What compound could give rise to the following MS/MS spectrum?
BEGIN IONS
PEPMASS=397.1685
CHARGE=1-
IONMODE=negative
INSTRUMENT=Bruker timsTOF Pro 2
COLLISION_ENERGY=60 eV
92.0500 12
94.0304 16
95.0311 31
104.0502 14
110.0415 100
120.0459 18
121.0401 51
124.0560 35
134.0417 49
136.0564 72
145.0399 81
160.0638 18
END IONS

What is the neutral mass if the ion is [M-H]-? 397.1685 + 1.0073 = 398.1758 Da.
formula_candidates=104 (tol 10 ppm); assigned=C21H23FN4O3; error=+0.9 ppm; rdbe=12
Explaining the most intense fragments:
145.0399 C8H5N2O-, loss of C13H17FN2O2
136.0564 C8H7FN-, loss of C13H15N3O3
134.0417 C8H5FN-, loss of C13H17N3O3
124.0560 C7H7FN-, loss of C14H15N3O3
121.0401 C6H5N2O-, loss of C15H17FN2O2
110.0415 C6H5FN-, loss of C15H17N3O3
95.0311 C6H4F-, loss of C15H18N4O3
For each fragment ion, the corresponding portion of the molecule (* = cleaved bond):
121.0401 *NC(=O)c1ccc(*)cn1
110.0415 *N(*)c1ccc(F)cc1
95.0311 *c1ccc(F)cc1
Conclusion: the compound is O=C(O)c1ccc(C(=O)NC2(CN3CCN(c4ccc(F)cc4)CC3)CC2)nc1, formula C21H23FN4O3.
